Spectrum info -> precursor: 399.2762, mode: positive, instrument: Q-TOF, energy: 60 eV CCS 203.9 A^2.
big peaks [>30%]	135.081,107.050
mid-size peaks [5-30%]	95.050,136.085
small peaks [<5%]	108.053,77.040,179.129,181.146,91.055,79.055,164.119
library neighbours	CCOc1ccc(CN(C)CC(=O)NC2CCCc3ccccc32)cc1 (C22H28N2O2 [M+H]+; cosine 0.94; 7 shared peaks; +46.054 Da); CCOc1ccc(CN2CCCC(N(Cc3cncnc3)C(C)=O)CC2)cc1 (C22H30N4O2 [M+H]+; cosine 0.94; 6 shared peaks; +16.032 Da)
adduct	[M+H]+
formula	C23H34N4O2
smiles	CCc1nc(C2CCN(C(=O)C(C)(C)c3ccc(OCC(C)C)cc3)CC2)n[nH]1
name	1-[4-(5-ethyl-1H-1,2,4-triazol-3-yl)piperidin-1-yl]-2-methyl-2-[4-(2-methylpropoxy)phenyl]propan-1-one
